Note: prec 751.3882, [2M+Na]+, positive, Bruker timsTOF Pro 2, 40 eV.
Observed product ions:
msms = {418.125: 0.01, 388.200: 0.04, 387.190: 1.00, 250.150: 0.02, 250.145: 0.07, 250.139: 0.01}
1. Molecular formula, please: C19H28N2O5
2. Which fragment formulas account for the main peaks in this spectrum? 387.190 C19H28N2NaO5+; 250.145 C14H20NO3+
3. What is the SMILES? CC(C)C(NC(=O)CN1CC(O)CC1CO)c1ccc2c(c1)OCCO2
